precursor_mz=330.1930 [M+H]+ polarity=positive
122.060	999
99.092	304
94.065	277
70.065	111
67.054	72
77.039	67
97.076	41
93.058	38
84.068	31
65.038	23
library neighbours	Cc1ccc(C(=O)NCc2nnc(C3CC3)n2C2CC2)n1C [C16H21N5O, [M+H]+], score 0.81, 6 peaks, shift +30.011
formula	C17H23N5O2
groups	amide; tertiary amine; piperazine
smiles	C1(c2nc(C3CC3)no2)CN(C(=O)c2[nH]c(C)cc2C)CCN1C
name	2-(3-cyclopropyl-1,2,4-oxadiazol-5-yl)-4-(3,5-dimethyl-1H-pyrrole-2-carbonyl)-1-methylpiperazine
instrument	Bruker timsTOF Pro 2
collision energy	60 eV
ccs	176.3
